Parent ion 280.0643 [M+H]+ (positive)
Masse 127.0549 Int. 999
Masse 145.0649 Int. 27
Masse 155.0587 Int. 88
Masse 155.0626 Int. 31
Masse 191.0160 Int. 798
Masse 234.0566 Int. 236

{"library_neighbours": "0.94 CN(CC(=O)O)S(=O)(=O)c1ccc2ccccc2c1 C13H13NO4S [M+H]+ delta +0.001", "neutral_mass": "279.0565", "formula": "C13H13NO4S", "fragments": "234.0566 C12H12NO2S+; 191.0160 C10H7O2S+; 127.0549 C10H7+", "smiles": "S(=O)(=O)(NC(C)C(=O)O)c1ccc2ccccc2c1", "name": "(2R)-2-(naphthalene-2-sulfonamido)propanoic acid", "instrument": "Bruker timsTOF Pro 2", "collision_energy": "20 eV", "ccs": "226.4"}
